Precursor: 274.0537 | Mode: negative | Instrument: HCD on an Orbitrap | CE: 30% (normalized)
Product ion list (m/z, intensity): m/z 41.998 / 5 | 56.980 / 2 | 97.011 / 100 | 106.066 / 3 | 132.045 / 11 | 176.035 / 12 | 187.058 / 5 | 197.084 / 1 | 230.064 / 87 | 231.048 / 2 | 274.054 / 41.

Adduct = [M-H]-
Formula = C14H13NO3S
Smiles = Cc1cc(NC(=O)c2cscc2C)ccc1C(=O)O
